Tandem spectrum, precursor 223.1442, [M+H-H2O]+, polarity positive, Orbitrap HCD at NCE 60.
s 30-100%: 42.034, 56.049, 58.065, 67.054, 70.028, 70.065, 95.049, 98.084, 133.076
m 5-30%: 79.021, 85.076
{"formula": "C12H20N2O3", "smiles": "CN1CCN(C(=O)C2C(C(=O)O)C2(C)C)CC1"}
